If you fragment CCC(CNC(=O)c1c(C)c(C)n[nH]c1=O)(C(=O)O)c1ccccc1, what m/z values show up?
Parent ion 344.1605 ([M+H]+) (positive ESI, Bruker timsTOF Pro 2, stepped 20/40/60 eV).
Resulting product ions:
Abundant [over 30%]:
151.051 [C7H7N2O2+]; 168.078 [C7H10N3O2+]; 180.078 [C8H10N3O2+]; 298.156 [C17H20N3O2+]
Less abundant [5 to 30%]:
91.055 [C7H7+]; 95.050; 131.087 [C10H11+]; 280.146 [C17H18N3O+]
